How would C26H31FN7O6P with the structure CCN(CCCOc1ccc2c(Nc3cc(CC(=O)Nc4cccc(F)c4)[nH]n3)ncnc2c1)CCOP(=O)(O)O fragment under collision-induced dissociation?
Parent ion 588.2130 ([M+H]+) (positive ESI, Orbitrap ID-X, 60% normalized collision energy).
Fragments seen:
56.0495	9
84.0807	100
86.0964	17
112.1120	88
130.1227	17
210.0895	8
212.0823	10
224.0824	14
240.0887	28
252.1139	7
266.1044	15
280.1201	17
